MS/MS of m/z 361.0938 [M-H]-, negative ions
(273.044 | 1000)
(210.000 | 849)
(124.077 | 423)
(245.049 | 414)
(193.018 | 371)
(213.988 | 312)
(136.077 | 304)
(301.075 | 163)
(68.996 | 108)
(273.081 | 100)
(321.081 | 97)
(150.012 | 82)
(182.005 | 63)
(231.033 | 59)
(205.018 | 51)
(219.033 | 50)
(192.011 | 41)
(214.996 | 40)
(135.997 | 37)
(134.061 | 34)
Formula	C16H18ClF3N2O2
Fragments	301.075 C16H14ClN2O2-; 245.049 C13H10ClN2O-; 213.988 C9H3ClF2NO-; 210.000 C9H4ClFN2O-; 193.018 C9H6ClN2O-; 136.077 C8H10NO-; 124.077 C7H10NO-; 68.996 CF3-
Smiles	c1cc(Cl)ccc1C(NC(=O)N1CCC2CCC(O)C21)C(F)(F)F
Instrument	Bruker timsTOF Pro 2
Collision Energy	40 eV
Ccs	179.6
